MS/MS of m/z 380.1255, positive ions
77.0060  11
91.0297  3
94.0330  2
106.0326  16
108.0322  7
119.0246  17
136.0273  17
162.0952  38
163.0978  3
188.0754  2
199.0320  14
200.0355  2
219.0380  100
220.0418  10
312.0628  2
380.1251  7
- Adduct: [M+H]+
- Which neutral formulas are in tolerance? C19H22ClNO5 (-1.1 ppm), C15H20F3N3O3S (+1.3 ppm), C15H23ClF5NS (+5.9 ppm), C14H28ClF2NO2S2 (-9.4 ppm); 125 CHNOPSFCl formulas within 10 ppm
- What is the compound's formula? C15H20F3N3O3S
- Precursor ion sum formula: C15H21F3N3O3S+
- SMILES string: CC1(C)CCN(C(=O)Nc2ccc(OCC(F)(F)F)nc2)CCS1=O
- MS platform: Bruker timsTOF Pro 2
- Energy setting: 20/40/60 eV combined
- Collision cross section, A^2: 186.4
